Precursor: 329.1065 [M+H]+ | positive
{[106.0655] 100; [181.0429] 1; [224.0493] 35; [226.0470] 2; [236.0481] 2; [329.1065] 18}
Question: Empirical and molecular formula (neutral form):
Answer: C16H16N4O2S
Question: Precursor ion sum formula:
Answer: C16H17N4O2S+
Question: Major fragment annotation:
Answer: 224.0493 C9H10N3O2S+; 106.0655 C7H8N+
Question: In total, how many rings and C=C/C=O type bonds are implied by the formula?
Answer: 11
Question: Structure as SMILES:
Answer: Cc1oc(C(N)=O)cc1-c1csc(NCCc2ccccn2)n1
Question: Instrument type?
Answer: Bruker timsTOF Pro 2
Question: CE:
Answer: 20 eV
Question: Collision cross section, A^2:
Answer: 173.0
